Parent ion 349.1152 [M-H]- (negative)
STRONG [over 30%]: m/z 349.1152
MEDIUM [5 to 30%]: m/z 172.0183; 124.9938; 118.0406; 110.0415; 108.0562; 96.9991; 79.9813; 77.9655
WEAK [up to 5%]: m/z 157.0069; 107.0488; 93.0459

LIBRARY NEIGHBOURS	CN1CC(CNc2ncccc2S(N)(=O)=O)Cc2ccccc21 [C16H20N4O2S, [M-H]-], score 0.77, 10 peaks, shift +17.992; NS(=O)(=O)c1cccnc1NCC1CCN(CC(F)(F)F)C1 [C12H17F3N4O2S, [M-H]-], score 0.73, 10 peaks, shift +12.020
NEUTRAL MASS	350.1213
CANDIDATE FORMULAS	C11H22F3N2O5P (+1.8 ppm), C16H19FN4O2S (+3.4 ppm), C13H20F6N2S (-7.6 ppm); 89 CHNOPSFCl formulas within 10 ppm
FORMULA	C16H19FN4O2S
FRAGMENTS	110.0415 C6H5FN-, 96.9991 C4H3NS-, 79.9813 H2NO2S-
SMILES	NS(=O)(=O)c1cccnc1NCC1CCN(c2ccccc2F)C1
NAME	2-({[1-(2-fluorophenyl)pyrrolidin-3-yl]methyl}amino)pyridine-3-sulfonamide
INSTRUMENT	Bruker timsTOF Pro 2
COLLISION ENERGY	40 eV
CCS	183.2
